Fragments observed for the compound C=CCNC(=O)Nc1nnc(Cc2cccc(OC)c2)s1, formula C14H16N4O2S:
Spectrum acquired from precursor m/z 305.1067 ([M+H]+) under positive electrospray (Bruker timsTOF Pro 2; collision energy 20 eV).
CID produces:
	222.0707; 100 C10H12N3OS+
	305.1080; 20 C14H17N4O2S+
	248.0494; 12 C11H10N3O2S+
	114.0125; 3 C3H4N3S+
